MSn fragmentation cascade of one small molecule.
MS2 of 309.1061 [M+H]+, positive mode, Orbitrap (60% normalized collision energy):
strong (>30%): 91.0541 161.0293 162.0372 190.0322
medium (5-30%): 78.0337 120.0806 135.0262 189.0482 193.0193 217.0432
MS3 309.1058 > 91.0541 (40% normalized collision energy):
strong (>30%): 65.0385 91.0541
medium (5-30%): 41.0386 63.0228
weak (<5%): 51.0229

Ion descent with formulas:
C18H17N2OS+ -(C11H10N2OS)-> C7H7+
Provide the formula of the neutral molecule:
C18H16N2OS
What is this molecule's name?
N-BENZYL-N-METHYL-6-(THIOPHEN-2-YL)PYRIDINE-3-CARBOXAMIDE
Suggested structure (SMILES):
CN(Cc1ccccc1)C(=O)c1ccc(-c2cccs2)nc1
